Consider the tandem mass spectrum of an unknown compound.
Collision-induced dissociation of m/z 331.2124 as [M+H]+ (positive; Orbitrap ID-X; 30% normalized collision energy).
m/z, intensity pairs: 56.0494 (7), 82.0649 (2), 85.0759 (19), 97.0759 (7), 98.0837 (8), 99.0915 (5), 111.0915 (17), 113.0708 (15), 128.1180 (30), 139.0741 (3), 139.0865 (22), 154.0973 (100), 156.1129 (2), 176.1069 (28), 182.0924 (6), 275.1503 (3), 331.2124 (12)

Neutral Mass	330.2056
Precursor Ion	C18H27N4O2+
Fragments	176.1069 C11H14NO+, 154.0973 C7H12N3O+, 139.0865 C7H11N2O+, 128.1180 C6H14N3+, 113.0708 C5H9N2O+, 111.0915 C6H11N2+, 98.0837 C5H10N2+, 85.0759 C4H9N2+
Formula	C18H26N4O2
Groups	lactam; tertiary amine; urea; benzene ring; piperazine
Smiles	CC(C)(C)c1ccc(NC(=O)N2CC(N3CCNC(=O)C3)C2)cc1
Name	N-(4-Tert-butylphenyl)-3-(3-oxopiperazin-1-yl)azetidine-1-carboxamide
